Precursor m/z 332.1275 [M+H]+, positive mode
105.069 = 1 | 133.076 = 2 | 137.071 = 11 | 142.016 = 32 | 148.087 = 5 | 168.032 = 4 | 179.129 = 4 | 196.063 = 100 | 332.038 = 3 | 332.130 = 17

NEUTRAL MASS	331.1200
CANDIDATE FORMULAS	C9H17F4N7S (0.0 ppm), C16H18ClN5O (+0.7 ppm), C11H23F2N3O2S2 (+0.7 ppm); 31 CHNOPSFCl formulas within 5 ppm
FORMULA	C16H18ClN5O
FRAGMENTS	196.063 C9H11ClN3+; 142.016 C5H5ClN3+; 137.071 C7H9N2O+
RDBE	10
INSTRUMENT	Orbitrap ID-X
COLLISION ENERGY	NCE 30%
